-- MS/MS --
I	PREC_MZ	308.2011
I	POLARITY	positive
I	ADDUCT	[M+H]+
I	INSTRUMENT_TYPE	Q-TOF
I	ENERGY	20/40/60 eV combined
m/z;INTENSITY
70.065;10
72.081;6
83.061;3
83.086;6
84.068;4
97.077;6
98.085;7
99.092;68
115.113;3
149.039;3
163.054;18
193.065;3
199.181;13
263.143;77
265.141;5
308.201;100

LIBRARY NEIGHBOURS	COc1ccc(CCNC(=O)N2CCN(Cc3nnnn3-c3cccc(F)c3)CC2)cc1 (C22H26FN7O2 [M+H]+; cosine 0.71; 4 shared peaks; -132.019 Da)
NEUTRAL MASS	307.1930
FORMULA	C13H29N3O3S
FRAGMENTS	263.143 C11H23N2O3S+; 199.181 C11H23N2O+; 99.092 C5H11N2+
NEUTRAL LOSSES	C2H7N (dimethylamine or ethylamine) to 263.143
SMILES	COCC(CN1CCN(S(=O)(=O)N(C)C)CC1)C(C)C
